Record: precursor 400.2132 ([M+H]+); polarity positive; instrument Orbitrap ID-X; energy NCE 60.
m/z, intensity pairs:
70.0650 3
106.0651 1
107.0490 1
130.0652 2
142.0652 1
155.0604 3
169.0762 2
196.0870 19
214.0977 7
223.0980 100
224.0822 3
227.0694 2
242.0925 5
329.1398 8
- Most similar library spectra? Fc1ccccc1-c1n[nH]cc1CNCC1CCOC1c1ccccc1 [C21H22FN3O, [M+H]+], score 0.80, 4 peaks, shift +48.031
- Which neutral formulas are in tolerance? C24H25N5O (0.0 ppm), C16H26F5N5O (+0.4 ppm), C17H35Cl2N3O3 (+0.9 ppm), C15H31ClFN5O4 (+2.7 ppm), C19H25F4N5 (+3.3 ppm); 30 CHNOPSFCl formulas within 5 ppm
- Identify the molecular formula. C24H25N5O
- What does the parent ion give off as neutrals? C4H9N (pyrrolidine) to 329.1398
- SMILES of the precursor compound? c1cc(CN2CCCC2)ccc1-n1c(C)nc2c(cnn2-c2ccc(C)cc2)c1=O
